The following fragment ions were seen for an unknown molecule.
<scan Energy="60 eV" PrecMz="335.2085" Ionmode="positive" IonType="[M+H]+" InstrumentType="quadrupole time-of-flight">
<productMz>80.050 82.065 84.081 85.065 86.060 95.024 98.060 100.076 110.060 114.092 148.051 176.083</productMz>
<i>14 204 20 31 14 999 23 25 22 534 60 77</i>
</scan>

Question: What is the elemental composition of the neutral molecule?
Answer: C17H26N4O3
Question: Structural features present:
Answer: amide; methoxy; pyrrolidine; pyrazole
Question: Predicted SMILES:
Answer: CNC(=O)C1(COC)CCCN1C(=O)c1ccnn1C1CCCC1
